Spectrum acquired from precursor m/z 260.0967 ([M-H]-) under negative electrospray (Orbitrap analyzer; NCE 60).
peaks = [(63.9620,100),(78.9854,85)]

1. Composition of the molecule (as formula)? C11H19NO4S
2. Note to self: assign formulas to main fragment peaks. 78.9854 CH3O2S-, 63.9620 O2S-
3. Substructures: amide; sulfone
4. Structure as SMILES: CS(=O)(=O)CC1(C(=O)NC2CCCC2)COC1
